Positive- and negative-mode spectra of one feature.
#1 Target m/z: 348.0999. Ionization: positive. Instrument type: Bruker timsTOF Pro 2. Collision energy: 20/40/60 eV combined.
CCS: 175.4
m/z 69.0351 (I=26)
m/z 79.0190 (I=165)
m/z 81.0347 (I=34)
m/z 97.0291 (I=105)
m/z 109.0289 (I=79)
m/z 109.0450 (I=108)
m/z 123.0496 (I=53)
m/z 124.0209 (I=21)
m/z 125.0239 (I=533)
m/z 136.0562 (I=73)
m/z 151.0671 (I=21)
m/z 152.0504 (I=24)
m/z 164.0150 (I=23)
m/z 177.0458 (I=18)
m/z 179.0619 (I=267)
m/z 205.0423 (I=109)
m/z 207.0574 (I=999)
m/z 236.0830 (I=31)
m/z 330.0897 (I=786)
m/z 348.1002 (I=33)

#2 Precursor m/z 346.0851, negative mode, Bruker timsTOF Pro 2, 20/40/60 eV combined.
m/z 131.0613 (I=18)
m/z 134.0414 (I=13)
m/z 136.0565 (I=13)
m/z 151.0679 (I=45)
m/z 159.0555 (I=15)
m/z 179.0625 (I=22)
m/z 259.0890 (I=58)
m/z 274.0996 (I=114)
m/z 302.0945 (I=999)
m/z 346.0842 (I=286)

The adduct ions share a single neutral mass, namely 347.0926 from 348.0999 as [M+H]+, 347.0924 from 346.0851 as [M-H]-.
Formula: C16H14FN3O5
Fragments: from the [M-H]- precursor, 302.0945 C15H13FN3O3-, 274.0996 C14H13FN3O2-, 259.0890 C14H12FN2O2-, 151.0679 C8H8FN2-
Smiles: O=C(O)c1ccc(CNC(=O)c2cc(N3CCNC3=O)ccc2F)o1
